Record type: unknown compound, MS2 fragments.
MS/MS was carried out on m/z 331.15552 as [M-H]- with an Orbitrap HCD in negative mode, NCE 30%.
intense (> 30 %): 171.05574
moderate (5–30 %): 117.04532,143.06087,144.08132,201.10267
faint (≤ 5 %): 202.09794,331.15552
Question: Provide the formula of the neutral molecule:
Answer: C20H20N4O
Question: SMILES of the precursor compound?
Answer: CC(c1cccc(C#N)c1)N(C)C(=O)CCc1[nH]nc2ccccc12
Question: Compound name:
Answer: N-[1-(3-cyanophenyl)ethyl]-3-(1H-indazol-3-yl)-N-methylpropanamide
